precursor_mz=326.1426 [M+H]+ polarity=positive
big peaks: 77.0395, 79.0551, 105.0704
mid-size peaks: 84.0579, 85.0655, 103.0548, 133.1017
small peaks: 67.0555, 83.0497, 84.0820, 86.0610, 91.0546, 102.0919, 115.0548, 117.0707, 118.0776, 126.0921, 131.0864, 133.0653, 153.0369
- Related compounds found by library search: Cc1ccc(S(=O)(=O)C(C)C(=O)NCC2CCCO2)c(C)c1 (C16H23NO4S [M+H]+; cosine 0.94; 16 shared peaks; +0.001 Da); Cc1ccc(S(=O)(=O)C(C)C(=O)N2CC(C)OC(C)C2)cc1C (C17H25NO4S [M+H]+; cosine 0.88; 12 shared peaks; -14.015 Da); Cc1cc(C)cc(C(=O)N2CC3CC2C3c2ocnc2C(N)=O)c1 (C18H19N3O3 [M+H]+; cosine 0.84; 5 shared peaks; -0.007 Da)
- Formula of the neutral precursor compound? C16H23NO4S
- Annotated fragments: 126.0921 C7H12NO+; 105.0704 C8H9+; 103.0548 C8H7+; 91.0546 C7H7+; 85.0655 C5H9O+; 84.0579 C5H8O+; 77.0395 C6H5+
- Anything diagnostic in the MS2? 77.0395 = phenyl
- Deduced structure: Cc1ccc(S(=O)(=O)C(C)C(=O)NCC2CCCO2)cc1C
- MS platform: Bruker timsTOF Pro 2
- Energy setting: 60 eV
- Collision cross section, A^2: 176.3
